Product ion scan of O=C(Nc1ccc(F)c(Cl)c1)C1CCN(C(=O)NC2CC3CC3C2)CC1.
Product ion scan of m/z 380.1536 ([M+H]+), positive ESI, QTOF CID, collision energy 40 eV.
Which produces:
Dominant (> 30 %): [84.0809 [C5H10N+]	112.0760 [C6H10NO+]]
Intermediate (5–30 %): [81.0701 [C6H9+]	94.0653 [C6H8N+]	110.0603 [C6H8NO+]	171.9961 [C7H4ClFNO+]	240.0590 [C12H12ClFNO+]]
Minor (≤ 5 %): [67.0545 [C5H7+]	79.0541 [C6H7+]	144.0011 [C6H4ClFN+]	196.0322 [C10H8ClFN+]	255.0695 [C12H13ClFN2O+]	257.0832	283.0647 [C13H13ClFN2O2+]]
CCS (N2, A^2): 190.5
